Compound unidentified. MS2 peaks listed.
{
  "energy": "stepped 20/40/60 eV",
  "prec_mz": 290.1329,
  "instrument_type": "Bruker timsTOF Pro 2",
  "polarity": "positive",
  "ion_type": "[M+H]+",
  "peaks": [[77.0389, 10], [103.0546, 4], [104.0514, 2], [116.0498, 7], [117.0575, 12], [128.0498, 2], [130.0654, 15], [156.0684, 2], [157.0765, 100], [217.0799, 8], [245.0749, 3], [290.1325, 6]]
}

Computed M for [M+H]+: 290.1329 - 1.0073 = 289.1256
The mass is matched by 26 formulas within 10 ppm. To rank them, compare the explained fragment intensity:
C15H19N3OS +2.6 ppm, 99%
C8H16FN9S +7.9 ppm, 97%
C10H14F3N7 -2.3 ppm, 30%
C20H16FN -3.6 ppm, 30%
C17H17F2NO -7.6 ppm, 30%
Final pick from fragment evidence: C15H19N3OS, at +2.6 ppm, RDBE 8.
Fragments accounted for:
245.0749 C13H13N2OS+, loss of dimethylamine or ethylamine (C2H7N)
217.0799 C12H13N2S+, loss of C3H7NO
157.0765 C10H9N2+, loss of C5H11NOS
77.0389 C6H5+, loss of C9H15N3OS; phenyl
Suggested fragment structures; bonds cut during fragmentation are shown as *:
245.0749 *C(=O)C(C)SCc1ccn(-c2ccccc2)n1
217.0799 *C(C)SCc1ccn(-c2ccccc2)n1
157.0765 *Cc1ccn(-c2ccccc2)n1
77.0389 *c1ccccc1
Compound: CC(SCc1ccn(-c2ccccc2)n1)C(=O)N(C)C; Formula: C15H19N3OS
